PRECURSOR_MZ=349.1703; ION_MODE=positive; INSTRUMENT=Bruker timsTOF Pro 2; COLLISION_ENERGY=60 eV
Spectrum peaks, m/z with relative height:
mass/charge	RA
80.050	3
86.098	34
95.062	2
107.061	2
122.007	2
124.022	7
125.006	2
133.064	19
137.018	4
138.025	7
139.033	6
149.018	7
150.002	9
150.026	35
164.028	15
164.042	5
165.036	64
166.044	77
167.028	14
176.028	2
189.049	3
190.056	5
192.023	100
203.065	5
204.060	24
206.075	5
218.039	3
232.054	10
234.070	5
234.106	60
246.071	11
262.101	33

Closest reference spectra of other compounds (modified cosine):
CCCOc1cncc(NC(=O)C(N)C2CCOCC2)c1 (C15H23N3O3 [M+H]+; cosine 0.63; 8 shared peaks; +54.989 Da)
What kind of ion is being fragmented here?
[M+H]+
Candidate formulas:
C16H29ClN2O2S (-2.3 ppm), C17H30ClO3P (+2.6 ppm), C17H24N4O2S (+2.9 ppm), C11H27Cl2FN6O (+6.5 ppm), C12H24F4N4OS (+6.7 ppm); 55 CHNOPSFCl formulas within 10 ppm
Deduce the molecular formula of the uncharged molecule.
C17H24N4O2S
Inferred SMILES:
CCCC(=O)Nc1nc2ccc(NC(=O)C(C)(N)CCC)cc2s1
